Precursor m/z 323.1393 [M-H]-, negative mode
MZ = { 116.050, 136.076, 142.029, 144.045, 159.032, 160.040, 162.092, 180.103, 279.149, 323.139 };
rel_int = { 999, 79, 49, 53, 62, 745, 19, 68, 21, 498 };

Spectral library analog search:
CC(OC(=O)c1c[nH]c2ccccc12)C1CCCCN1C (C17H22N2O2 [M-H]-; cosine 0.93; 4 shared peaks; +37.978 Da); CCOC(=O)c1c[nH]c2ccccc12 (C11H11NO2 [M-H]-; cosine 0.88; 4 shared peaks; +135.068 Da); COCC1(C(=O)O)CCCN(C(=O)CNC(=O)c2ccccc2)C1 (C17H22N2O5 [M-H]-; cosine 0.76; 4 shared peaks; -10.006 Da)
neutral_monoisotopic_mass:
324.1474
Formulas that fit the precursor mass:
C11H24N4O5S (-0.5 ppm), C19H20N2O3 (-2.5 ppm), C13H25ClN2O5 (+4.2 ppm), C12H20N8OS (-4.6 ppm); 22 CHNOPSFCl formulas within 5 ppm
Formula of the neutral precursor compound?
C19H20N2O3
Which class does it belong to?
Indoles and derivatives / Indolecarboxylic acids and derivatives
Assigned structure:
C1C(OC(=O)c2c[nH]c3ccccc23)CC2CC3CC1N2CC3=O
Structure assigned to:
dolasetron
Which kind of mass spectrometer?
Orbitrap ID-X
Energy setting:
NCE 45
